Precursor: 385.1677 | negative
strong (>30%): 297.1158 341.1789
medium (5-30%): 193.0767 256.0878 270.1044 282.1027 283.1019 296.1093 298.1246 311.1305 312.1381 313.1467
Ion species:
[M-H]-
Exact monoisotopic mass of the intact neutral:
386.1743
Which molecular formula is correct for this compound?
C23H22N4O2
What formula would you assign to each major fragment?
341.1789 C22H21N4-, 311.1305 C20H15N4-, 297.1158 C19H13N4-, 282.1027 C19H12N3-, 193.0767 C13H9N2-
List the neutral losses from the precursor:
CO2 (carbon dioxide) to 341.1789
What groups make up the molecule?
carboxylic acid, tertiary amine, nitrile, benzene ring, pyridine
Molecular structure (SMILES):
O=C(O)c1c2c(nc3ccccc13)C(=Cc1cc(C#N)n(C)c1C)CN(CC)C2
Which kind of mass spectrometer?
Bruker timsTOF Pro 2
Which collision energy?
40 eV
Collision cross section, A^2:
207.1
